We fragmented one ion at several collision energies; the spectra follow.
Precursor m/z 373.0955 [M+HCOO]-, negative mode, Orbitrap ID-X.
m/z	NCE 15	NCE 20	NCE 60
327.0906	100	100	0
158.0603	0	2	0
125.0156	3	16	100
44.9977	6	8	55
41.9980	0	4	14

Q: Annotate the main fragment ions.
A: 327.0906 C18H16ClN2O2-, 41.9980 CNO-
Q: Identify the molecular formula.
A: C18H17ClN2O2
Q: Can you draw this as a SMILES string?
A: O=C(Cc1ccc(Cl)cc1)NC1CC(=O)N(c2ccccc2)C1
